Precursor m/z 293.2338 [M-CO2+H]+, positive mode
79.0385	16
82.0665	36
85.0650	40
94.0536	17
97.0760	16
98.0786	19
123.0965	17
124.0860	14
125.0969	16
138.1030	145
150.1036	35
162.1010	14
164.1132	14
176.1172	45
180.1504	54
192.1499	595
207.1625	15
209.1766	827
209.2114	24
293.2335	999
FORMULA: C17H28N4O3
PRECURSOR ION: C16H29N4O+
FRAGMENTS: 209.1766 C11H21N4+; 192.1499 C11H18N3+; 180.1504 C10H18N3+; 176.1172 C10H14N3+; 150.1036 C8H12N3+; 138.1030 C7H12N3+; 85.0650 C5H9O+; 82.0665 C5H8N+
SMILES: CC(C)c1nc(CC2CCN(C(=O)C(C(=O)O)C(C)C)CC2)n[nH]1
NAME: 3-methyl-2-(4-{[5-(propan-2-yl)-1H-1,2,4-triazol-3-yl]methyl}piperidine-1-carbonyl)butanoic acid
INSTRUMENT: Bruker timsTOF Pro 2
COLLISION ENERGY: stepped 20/40/60 eV
CCS: 179.2
